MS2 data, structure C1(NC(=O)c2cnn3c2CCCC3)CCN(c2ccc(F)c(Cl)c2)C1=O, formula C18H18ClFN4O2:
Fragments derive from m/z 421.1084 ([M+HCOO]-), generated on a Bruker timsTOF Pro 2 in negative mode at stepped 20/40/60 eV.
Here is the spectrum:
major (above 30% of base peak)	375.103 [C18H17ClFN4O2-]
moderate (5-30%)	190.098 [C10H12N3O-] 121.076 [C7H9N2-]
minor (below 5%)	119.060 [C7H7N2-]
